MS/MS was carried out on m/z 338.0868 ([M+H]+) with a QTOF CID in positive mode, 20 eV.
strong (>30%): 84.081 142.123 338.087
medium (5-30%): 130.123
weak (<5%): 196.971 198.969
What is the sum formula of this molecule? C15H20BrN3O
Deduced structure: CC(O)CC1CCCN1Cc1nc2cc(Br)ccc2[nH]1
